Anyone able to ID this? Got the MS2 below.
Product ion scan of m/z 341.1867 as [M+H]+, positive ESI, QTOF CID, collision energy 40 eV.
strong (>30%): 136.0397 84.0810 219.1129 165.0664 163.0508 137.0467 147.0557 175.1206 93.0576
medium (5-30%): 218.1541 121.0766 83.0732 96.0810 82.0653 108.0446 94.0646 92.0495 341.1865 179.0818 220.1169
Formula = C20H24N2O3
Name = 2-{[4-(2,5-dimethylphenoxy)piperidin-1-yl]methyl}pyridine-3-carboxylic acid
Smiles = Cc1ccc(C)c(OC2CCN(Cc3ncccc3C(=O)O)CC2)c1
